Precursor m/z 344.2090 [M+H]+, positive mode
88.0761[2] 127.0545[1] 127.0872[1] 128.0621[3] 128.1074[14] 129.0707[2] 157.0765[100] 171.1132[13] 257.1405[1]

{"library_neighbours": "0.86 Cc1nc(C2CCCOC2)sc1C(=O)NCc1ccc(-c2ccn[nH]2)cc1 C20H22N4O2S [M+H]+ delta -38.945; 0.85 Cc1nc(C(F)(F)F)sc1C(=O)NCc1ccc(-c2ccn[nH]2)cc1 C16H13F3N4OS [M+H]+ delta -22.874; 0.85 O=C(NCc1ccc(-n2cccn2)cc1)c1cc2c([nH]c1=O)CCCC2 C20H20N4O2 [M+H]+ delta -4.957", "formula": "C18H25N5O2", "smiles": "CC(CNC(=O)NCc1ccc(-c2ccn[nH]2)cc1)N1CCOCC1", "instrument": "Bruker timsTOF Pro 2", "collision_energy": "40 eV", "ccs": "183.6"}
